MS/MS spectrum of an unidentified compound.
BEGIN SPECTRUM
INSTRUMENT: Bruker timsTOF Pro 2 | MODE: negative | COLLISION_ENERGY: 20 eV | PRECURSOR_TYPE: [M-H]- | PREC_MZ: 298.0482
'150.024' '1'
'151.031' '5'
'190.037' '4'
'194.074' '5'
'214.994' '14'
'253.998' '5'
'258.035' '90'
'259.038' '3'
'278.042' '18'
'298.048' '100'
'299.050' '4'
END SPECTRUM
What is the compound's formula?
C9H12F3N3O3S
Connectivity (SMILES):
CN(C)S(=O)(=O)c1c[nH]c(C(=O)NCC(F)(F)F)c1
